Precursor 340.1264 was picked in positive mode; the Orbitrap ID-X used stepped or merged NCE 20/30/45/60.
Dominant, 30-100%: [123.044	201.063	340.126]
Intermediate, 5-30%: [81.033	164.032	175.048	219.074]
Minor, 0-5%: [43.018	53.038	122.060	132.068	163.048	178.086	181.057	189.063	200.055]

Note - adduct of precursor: [M+H]+. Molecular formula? C16H16F3N3O2. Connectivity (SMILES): Cc1oc(C)cc1C(=O)NC1CN(c2cc(C(F)(F)F)ccn2)C1.
